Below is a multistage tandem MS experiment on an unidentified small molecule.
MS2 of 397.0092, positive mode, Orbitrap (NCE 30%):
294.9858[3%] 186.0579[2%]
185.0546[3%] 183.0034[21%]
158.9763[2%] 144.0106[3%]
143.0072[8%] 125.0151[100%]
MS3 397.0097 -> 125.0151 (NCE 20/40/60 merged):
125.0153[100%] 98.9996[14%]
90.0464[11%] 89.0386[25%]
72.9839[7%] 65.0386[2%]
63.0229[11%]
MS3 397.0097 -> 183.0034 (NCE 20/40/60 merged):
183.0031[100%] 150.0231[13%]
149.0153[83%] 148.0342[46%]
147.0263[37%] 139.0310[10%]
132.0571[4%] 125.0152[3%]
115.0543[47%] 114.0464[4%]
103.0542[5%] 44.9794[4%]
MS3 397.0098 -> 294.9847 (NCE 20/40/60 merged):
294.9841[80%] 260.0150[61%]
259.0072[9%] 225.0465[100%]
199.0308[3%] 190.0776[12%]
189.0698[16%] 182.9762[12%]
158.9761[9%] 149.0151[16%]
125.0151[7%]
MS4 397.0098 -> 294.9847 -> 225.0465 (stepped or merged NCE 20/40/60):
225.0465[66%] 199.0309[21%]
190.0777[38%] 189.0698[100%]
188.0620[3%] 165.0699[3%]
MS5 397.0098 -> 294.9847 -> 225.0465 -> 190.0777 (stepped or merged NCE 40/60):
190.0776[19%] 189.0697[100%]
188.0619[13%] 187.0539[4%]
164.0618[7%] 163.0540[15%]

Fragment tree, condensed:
C18H16Cl3N2S+ -(C11H10Cl2N2S)-> C7H6Cl+
C18H16Cl3N2S+ -(C9H8Cl2N2)-> C9H8ClS+
By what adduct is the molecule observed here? [M+H]+
Empirical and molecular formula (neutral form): C18H15Cl3N2S
So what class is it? Halobenzenes
Report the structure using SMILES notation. Clc1ccc(CSC(Cn2ccnc2)c2ccc(Cl)cc2Cl)cc1
